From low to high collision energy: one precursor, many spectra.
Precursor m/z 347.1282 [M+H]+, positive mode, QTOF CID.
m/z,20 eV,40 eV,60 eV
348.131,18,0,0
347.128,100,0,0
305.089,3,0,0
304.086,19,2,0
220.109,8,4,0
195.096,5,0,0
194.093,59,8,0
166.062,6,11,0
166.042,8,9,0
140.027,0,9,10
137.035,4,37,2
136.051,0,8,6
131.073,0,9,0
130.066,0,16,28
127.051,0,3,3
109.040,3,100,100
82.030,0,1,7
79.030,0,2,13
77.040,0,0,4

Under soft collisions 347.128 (C17H20ClN4O2+) leads; under hard collisions 109.040 (C5H5N2O+) leads.
Fragments: 304.086 C15H15ClN3O2+; 194.093 C9H12N3O2+; 166.062 C7H8N3O2+; 137.035 C6H5N2O2+; 130.066 C9H8N+; 109.040 C5H5N2O+; 79.030 C4H3N2+
Formula: C17H19ClN4O2
Smiles: COc1cncc(C(=O)N2CCCN(c3ccccc3Cl)CC2)n1
